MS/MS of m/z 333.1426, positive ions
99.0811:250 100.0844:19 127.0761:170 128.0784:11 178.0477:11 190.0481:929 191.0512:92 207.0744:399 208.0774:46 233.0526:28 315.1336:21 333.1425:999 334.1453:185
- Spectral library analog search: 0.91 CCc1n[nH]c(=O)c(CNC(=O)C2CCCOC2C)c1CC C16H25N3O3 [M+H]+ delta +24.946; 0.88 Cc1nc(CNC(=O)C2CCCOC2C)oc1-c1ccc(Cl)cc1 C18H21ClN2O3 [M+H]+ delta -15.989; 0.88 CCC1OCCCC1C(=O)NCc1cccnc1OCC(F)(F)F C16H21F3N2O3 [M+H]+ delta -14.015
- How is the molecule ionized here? [M+H]+
- Composition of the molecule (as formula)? C15H19F3N2O3
- Assigned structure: CC1OCCCC1C(=O)NCc1ccc(OCC(F)(F)F)nc1
- Instrument: Bruker timsTOF Pro 2
- Collision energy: 20 eV
- CCS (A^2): 178.4
